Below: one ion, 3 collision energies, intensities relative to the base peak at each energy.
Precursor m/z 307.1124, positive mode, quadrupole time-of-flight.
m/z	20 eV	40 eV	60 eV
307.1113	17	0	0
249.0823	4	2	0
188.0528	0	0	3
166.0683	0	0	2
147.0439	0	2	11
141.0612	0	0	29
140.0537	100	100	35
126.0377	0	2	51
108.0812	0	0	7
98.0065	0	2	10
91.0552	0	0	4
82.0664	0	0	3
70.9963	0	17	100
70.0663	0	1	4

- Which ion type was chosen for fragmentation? [M+H]+
- Peak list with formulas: 147.0439 C9H7O2+; 141.0612 C7H11NS+; 140.0537 C7H10NS+; 126.0377 C6H8NS+; 98.0065 C4H4NS+
- What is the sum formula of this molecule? C15H18N2O3S
- What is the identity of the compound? 2-(4-{[2-(propan-2-yl)-1,3-thiazol-4-yl]methoxy}phenoxy)acetamide
- Output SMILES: CC(C)c1nc(COc2ccc(OCC(N)=O)cc2)cs1
